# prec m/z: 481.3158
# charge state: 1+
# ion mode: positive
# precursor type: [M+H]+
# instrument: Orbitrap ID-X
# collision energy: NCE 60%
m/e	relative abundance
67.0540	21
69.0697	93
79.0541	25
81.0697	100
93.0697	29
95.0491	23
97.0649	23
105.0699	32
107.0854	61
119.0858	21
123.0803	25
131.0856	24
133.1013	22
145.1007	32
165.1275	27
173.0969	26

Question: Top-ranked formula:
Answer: C27H44O7
Question: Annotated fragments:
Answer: 173.0969 C12H13O+; 165.1275 C11H17O+; 145.1007 C11H13+; 107.0854 C8H11+; 105.0699 C8H9+; 93.0697 C7H9+; 81.0697 C6H9+; 69.0697 C5H9+
Question: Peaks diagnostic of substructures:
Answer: 69.0697 = prenyl cation
Question: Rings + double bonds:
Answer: 6
Question: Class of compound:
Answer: Lipids and lipid-like molecules > Steroids and steroid derivatives > Bile acids, alcohols and derivatives
Question: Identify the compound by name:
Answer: 20-HYDROXYECDYSONE
Question: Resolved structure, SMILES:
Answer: CC(C)(O)CCC(O)C(C)(O)C1CCC2(O)C3=CC(=O)C4CC(O)C(O)CC4(C)C3CCC12C
Question: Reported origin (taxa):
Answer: Rhaponticum carthamoides, Ajuga reptans, Rhaponticum integrifolium, Spinacia oleracea and 95 more
